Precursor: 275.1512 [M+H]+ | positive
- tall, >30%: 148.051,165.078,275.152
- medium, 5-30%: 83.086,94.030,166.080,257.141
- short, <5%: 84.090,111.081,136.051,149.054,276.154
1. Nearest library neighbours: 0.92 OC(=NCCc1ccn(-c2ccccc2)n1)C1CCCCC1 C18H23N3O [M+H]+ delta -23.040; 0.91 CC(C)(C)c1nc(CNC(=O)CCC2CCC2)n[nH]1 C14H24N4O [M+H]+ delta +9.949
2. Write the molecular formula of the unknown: C14H18N4O2
3. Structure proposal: O=C(NCc1nc(-c2ccco2)n[nH]1)C1CCCCC1
4. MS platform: Bruker timsTOF Pro 2
5. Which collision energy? stepped 20/40/60 eV
